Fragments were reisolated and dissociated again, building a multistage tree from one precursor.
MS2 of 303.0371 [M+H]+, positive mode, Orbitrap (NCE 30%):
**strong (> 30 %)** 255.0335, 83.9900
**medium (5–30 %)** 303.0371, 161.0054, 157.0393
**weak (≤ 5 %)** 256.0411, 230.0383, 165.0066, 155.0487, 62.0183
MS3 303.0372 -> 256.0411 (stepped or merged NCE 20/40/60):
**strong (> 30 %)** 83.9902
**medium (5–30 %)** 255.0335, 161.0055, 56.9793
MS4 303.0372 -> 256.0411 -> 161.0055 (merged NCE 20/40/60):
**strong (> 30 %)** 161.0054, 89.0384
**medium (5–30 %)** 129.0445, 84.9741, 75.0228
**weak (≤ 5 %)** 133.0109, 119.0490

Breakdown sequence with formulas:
C13H11N4OS2+ -(CH3S)-> C12H8N4OS+
What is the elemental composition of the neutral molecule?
C13H10N4OS2
Enter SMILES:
CSCc1nnc2sc(-c3cc4ccccc4o3)nn12
